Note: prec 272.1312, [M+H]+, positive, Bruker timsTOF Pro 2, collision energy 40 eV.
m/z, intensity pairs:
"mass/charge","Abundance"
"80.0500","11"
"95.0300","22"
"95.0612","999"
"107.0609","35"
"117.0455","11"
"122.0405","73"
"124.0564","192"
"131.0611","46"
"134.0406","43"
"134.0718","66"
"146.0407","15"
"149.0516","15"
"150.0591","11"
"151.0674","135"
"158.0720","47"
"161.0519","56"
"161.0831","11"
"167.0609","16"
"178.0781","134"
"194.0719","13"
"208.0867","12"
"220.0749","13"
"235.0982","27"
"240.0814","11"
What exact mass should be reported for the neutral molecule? 271.1233
What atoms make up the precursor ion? C14H15FN5+
Loss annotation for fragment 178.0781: C5H6N2
Q: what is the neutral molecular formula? C14H14FN5
Compound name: 1-(2-fluorophenyl)-N-[(3-methyl-1H-pyrazol-5-yl)methyl]-1H-pyrazol-4-amine
Compound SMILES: n1cc(NCc2cc(C)n[nH]2)cn1-c1ccccc1F
